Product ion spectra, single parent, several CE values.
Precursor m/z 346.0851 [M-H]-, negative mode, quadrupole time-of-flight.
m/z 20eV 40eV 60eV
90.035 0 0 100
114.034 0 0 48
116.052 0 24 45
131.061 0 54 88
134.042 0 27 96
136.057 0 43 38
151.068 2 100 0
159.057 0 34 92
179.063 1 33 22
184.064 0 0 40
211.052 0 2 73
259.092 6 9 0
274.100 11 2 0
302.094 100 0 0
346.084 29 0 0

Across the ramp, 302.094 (C15H13FN3O3-) is the base peak at the low end and 90.035 (C6H4N-) at the high end.
Question: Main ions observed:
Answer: 302.094 C15H13FN3O3-, 274.100 C14H13FN3O2-, 179.063 C9H8FN2O-, 159.057 C9H7N2O-, 151.068 C8H8FN2-, 136.057 C8H7FN-, 134.042 C8H5FN-, 131.061 C8H7N2-
Question: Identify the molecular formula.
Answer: C16H14FN3O5
Question: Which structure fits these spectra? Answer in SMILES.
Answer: c1(C(=O)O)ccc(CNC(=O)c2cc(N3CCNC3=O)ccc2F)o1
Question: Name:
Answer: 5-({[2-fluoro-5-(2-oxoimidazolidin-1-yl)phenyl]formamido}methyl)furan-2-carboxylic acid
